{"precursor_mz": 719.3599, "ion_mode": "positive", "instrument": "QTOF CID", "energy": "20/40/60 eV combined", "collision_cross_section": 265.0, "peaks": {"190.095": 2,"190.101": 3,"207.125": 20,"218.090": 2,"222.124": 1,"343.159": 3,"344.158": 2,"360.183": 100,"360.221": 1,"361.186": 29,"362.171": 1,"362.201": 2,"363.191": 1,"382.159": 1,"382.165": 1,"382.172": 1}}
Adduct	[2M+H]+
Formula	C18H22FN5O2
Rdbe	10
Name	(3R,4S)-1-({[(2-fluorophenyl)methyl]carbamoyl}methyl)-4-(1-methyl-1H-pyrazol-4-yl)pyrrolidine-3-carboxamide
Smiles	Cn1cc(C2CN(CC(=O)NCc3ccccc3F)CC2C(N)=O)cn1
